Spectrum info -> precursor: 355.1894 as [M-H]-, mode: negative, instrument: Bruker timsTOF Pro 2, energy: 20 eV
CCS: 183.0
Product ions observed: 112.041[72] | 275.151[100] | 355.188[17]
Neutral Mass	356.1961
Formula	C18H24N6O2
Groups	amide; lactam; imidazole; pyrazole
Smiles	Cc1c(C2C(C(=O)N(C)Cc3ncc[nH]3)CC(=O)N2C2CC2)cnn1C
